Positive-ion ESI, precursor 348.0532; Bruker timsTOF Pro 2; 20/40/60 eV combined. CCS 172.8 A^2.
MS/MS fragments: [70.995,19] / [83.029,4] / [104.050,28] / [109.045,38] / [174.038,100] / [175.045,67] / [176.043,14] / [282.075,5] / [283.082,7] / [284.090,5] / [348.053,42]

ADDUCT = [M+H]+
FORMULA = C17H14FNO2S2
SMILES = O=S(=O)(Cc1csc(-c2ccccc2)n1)Cc1ccccc1F
